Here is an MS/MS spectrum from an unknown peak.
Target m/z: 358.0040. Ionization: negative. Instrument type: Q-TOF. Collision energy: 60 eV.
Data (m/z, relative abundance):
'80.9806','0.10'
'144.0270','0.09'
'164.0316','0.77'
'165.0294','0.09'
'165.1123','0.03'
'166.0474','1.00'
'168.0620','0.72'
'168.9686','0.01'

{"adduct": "[M-H]-", "formula": "C14H11F2NO4S2", "smiles": "O=C(O)c1csc(S(=O)(=O)N2CCCc3cc(F)c(F)cc32)c1", "name": "5-[(6,7-difluoro-1,2,3,4-tetrahydroquinolin-1-yl)sulfonyl]thiophene-3-carboxylic acid"}
